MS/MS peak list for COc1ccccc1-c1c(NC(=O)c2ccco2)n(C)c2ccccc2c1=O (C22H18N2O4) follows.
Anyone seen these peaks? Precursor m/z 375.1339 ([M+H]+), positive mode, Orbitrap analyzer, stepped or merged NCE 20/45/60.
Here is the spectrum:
mz <- c(95.0127, 134.0599, 146.0599, 249.1025, 250.0862, 266.0812, 267.0889, 281.1283, 282.1125, 307.1076, 343.1073, 375.1333)
intensity <- c(71, 10, 7, 4, 26, 2, 3, 3, 51, 4, 3, 100)
ann <- c("C5H3O2+", NA, NA, "C16H13N2O+", "C16H12NO2+", NA, NA, "C17H17N2O2+", NA, "C18H15N2O3+", "C21H15N2O3+", "C22H19N2O4+")
